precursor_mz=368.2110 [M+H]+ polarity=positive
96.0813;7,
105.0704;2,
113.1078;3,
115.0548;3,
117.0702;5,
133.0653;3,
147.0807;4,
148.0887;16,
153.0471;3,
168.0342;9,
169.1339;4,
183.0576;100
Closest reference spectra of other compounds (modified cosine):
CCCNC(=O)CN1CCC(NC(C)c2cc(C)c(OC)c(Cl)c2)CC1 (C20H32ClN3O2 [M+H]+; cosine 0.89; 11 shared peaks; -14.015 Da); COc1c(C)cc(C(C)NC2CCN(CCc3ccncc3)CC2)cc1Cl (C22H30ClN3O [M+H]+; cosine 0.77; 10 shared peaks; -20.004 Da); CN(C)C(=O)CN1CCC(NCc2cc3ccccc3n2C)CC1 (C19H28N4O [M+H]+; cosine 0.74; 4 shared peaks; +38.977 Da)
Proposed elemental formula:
C19H30ClN3O2
Any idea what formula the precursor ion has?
C19H31ClN3O2+
Report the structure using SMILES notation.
CN(C)C(=O)CN1CCC(NC(C)c2cc(C)c(OC)c(Cl)c2)CC1
MS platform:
Bruker timsTOF Pro 2
Collision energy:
40 eV
CCS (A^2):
190.2
